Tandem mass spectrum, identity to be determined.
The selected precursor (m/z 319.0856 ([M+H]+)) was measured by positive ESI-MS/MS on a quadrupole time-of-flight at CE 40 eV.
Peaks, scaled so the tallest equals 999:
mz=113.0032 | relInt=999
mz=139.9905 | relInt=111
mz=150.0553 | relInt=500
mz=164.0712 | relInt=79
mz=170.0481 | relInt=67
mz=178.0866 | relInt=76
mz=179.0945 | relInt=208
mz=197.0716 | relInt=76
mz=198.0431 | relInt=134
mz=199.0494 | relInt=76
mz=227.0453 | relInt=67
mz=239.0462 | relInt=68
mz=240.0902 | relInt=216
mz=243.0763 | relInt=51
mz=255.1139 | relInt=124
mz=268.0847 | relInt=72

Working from [M+H]+: M = 319.0856 - 1.0073 = 318.0783 Da.
73 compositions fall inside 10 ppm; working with C16H15ClN2O3 (+3.8 ppm; RDBE 10).
Peak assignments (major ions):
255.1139 C15H15N2O2+, loss of CHClO
240.0902 C14H12N2O2+, loss of C2H4ClO
164.0712 C9H10NO2+, loss of C7H6ClNO
150.0553 C8H8NO2+, loss of C8H8ClNO
139.9905 C6H3ClNO+, loss of C10H13NO2
Fragment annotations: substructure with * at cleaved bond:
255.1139 *c1ccc2c(c1)N(C(=O)c1ccncc1*)CC(C)O2
139.9905 *C(=O)c1ccncc1Cl
This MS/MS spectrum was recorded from c1cc2c(cc1OC)N(C(=O)c1ccncc1Cl)CC(C)O2, which has the formula C16H15ClN2O3.
